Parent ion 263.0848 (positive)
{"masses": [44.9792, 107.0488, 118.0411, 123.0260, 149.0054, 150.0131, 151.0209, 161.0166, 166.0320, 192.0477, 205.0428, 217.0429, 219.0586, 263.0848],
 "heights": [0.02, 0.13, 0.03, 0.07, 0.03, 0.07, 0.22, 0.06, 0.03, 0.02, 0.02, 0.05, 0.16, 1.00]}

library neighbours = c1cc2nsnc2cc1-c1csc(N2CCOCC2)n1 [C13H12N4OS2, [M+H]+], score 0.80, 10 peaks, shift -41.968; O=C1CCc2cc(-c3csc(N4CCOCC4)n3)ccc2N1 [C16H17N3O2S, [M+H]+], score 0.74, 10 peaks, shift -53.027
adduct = [M+H]+
candidate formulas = C13H14N2O2S (-0.3 ppm), C11H16FO4P (+1.9 ppm), C10H18ClF3S (+2.1 ppm), C8H17F2O5P (-2.5 ppm), C7H17Cl2FN4O (+4.5 ppm); 17 CHNOPSFCl formulas within 5 ppm
formula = C13H14N2O2S
precursor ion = C13H15N2O2S+
groups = phenol, benzene ring, morpholine, thiazole
smiles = Oc1ccc(-c2csc(N3CCOCC3)n2)cc1
instrument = Orbitrap ID-X
collision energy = NCE 20/60 merged
